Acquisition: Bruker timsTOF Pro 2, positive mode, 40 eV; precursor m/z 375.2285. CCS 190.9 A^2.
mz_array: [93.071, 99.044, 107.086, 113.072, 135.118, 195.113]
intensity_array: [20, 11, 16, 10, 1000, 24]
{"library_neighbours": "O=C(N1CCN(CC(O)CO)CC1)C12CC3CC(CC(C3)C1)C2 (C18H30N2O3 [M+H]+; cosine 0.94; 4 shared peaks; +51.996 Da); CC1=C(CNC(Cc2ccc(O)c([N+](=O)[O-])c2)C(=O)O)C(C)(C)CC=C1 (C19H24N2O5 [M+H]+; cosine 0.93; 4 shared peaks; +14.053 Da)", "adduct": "[M+H]+", "formula": "C21H30N2O4", "fragments": "135.118 C10H15+", "groups": "carboxylic acid, amide, piperazine", "smiles": "O=C(N1CCN(C(=O)C2(C(=O)O)CCC2)CC1)C12CC3CC(CC(C3)C1)C2"}
